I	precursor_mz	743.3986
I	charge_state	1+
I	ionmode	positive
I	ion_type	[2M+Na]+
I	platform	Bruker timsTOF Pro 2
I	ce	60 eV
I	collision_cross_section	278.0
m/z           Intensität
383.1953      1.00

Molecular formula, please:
C20H28N2O4
Assign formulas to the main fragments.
383.1953 C20H28N2NaO4+
